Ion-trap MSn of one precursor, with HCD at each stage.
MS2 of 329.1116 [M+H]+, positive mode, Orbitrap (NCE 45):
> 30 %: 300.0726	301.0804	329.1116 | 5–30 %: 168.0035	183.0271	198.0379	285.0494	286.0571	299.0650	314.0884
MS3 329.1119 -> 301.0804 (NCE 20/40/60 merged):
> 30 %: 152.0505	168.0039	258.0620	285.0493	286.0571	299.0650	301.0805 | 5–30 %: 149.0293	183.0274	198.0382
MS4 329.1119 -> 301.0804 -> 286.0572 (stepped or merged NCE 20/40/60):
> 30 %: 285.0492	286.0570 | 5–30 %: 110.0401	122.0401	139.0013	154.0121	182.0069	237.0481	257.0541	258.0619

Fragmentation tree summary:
C18H18FN2OS+ -(C2H4)-> C16H14FN2OS+ -(CH3)-> C15H11FN2OS+
{"formula": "C18H17FN2OS", "smiles": "c1cccc(N=c2scc(-c3ccc(OC)c(F)c3)n2CC)c1"}
